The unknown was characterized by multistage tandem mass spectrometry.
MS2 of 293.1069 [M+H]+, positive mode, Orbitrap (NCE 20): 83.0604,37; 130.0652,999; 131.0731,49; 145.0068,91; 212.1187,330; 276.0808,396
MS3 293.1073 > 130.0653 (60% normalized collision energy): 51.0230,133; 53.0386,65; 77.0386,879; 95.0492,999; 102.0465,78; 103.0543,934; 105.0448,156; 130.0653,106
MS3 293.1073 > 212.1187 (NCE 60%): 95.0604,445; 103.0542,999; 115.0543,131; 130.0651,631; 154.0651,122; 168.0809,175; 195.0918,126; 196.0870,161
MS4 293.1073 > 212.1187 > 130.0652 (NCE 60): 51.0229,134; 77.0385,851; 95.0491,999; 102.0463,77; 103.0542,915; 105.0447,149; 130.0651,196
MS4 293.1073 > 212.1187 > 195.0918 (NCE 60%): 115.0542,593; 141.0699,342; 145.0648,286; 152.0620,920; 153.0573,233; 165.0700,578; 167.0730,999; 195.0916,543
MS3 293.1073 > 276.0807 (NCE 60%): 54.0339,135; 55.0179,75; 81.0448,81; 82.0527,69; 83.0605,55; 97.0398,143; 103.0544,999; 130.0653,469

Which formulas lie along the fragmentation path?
C13H17N4O2S+ -(C4H9N3O2S)-> C9H8N+
C13H17N4O2S+ -(H3N)-> C13H14N3O2S+
FORMULA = C13H16N4O2S
NAME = N-[(1R,2R)-1-amino-2,3-dihydro-1H-inden-2-yl]-1-methyl-1H-pyrazole-5-sulfonamide
SMILES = Cn1nccc1S(=O)(=O)NC1Cc2ccccc2C1N
